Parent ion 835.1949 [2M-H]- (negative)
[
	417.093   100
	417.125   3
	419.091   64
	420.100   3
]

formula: C19H23BrN4O2
instrument: Bruker timsTOF Pro 2
collision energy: 20 eV
